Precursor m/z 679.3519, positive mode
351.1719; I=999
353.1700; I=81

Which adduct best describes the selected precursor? [2M+Na]+
What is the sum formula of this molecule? C16H28N2O3S
Which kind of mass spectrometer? Bruker timsTOF Pro 2
CE: 40 eV
CCS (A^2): 259.6
